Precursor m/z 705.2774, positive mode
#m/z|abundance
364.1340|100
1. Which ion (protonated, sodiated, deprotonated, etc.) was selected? [2M+Na]+
2. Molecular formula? C17H21F2NO4
3. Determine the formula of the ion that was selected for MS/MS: C34H42F4N2NaO8+
4. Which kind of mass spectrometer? Bruker timsTOF Pro 2
5. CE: 40 eV
6. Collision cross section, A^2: 257.3
